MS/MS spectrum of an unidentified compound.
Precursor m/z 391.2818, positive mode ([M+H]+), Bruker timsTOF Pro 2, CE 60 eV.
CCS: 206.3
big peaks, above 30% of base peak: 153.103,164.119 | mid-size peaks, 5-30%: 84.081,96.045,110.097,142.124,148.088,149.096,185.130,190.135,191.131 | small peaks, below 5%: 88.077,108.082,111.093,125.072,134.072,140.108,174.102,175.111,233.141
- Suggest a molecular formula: C20H34N6O2
- Resolved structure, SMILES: COCCN1CCC(NC(=O)N2CCN(c3nccc(C(C)C)n3)CC2)CC1
